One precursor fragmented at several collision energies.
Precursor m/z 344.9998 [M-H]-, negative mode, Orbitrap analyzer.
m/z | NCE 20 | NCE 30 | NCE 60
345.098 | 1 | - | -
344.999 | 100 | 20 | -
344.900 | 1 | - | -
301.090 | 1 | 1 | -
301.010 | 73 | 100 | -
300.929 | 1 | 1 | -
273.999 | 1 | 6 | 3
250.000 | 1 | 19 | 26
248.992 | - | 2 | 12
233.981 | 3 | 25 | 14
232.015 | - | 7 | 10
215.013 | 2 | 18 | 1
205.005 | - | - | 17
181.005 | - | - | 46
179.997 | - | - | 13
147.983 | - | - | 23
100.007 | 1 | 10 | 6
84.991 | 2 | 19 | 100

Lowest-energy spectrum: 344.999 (C12H5ClF3N4O3-) on top. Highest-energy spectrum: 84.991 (CF3O-) on top.
Q: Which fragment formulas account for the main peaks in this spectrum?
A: 301.010 C11H5ClF3N4O-; 233.981 C8H2ClF3N2O-; 215.013 C10H4ClN4-; 147.983 C7HClN2-; 84.991 CF3O-
Q: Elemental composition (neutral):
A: C12H6ClF3N4O3
Q: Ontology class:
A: Organoheterocyclic compounds > Benzimidazoles
Q: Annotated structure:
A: O=C(O)c1cnn(-c2nc3cc(OC(F)(F)F)c(Cl)cc3[nH]2)c1
